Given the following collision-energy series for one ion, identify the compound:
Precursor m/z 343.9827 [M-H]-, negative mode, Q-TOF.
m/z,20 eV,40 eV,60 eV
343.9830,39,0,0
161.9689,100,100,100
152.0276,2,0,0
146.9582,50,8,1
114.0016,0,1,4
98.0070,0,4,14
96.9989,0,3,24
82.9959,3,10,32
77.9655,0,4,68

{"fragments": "161.9689 C4H4NO2S2-, 146.9582 C4H3O2S2-, 82.9959 C4H3S-, 77.9655 NO2S-", "formula": "C13H12ClNO4S2", "smiles": "O=C(O)CC(NS(=O)(=O)c1ccsc1)c1cccc(Cl)c1", "name": "3-(3-chlorophenyl)-3-(thiophene-3-sulfonamido)propanoic acid"}
